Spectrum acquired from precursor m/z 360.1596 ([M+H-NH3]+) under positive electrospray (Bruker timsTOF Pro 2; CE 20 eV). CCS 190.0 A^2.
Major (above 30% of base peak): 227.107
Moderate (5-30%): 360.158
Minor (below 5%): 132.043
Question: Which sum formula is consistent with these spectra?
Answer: C23H24N2O3
Question: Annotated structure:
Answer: CC(C)(C)c1ccc(-c2ccc(C(=O)Nc3ccccc3CC(N)=O)o2)cc1
Question: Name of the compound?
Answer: 5-(4-tert-butylphenyl)-N-[2-(carbamoylmethyl)phenyl]furan-2-carboxamide
